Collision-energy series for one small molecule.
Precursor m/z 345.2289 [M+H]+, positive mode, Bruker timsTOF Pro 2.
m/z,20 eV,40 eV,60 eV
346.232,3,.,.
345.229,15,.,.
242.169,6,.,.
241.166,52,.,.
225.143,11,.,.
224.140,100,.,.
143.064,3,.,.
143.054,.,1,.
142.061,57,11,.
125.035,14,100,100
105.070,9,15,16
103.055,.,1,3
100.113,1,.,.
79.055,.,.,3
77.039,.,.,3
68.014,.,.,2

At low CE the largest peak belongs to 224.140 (C11H18N3O2+); by high CE, 125.035 (C5H5N2O2+) is largest.
Peak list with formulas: 241.166 C11H21N4O2+; 224.140 C11H18N3O2+; 142.061 C5H8N3O2+; 125.035 C5H5N2O2+; 105.070 C8H9+. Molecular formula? C19H28N4O2. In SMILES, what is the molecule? CCC(CC)(CNC(=O)c1cc(O)n(C)n1)NC(C)c1ccccc1.
